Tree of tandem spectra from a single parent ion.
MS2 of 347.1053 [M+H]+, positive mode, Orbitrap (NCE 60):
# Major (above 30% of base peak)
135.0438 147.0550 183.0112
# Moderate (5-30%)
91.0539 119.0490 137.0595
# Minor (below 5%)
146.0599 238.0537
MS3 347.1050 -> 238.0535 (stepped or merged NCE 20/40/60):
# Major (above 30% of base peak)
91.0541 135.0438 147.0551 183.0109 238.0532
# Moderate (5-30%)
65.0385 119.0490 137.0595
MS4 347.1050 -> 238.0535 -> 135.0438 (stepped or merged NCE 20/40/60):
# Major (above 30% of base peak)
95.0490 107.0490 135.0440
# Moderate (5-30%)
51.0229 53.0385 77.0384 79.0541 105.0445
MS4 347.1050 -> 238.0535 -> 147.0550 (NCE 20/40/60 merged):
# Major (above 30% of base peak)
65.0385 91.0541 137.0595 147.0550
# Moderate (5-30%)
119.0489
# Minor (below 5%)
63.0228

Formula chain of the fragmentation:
C17H19N2O4S+ -(C6H7NO)-> C11H12NO3S+
Formula: C17H18N2O4S
Smiles: Cc1cc(OC2CN(S(=O)(=O)c3ccc4c(c3)CCO4)C2)ccn1
Name: 4-{[1-(2,3-dihydro-1-benzofuran-5-sulfonyl)azetidin-3-yl]oxy}-2-methylpyridine
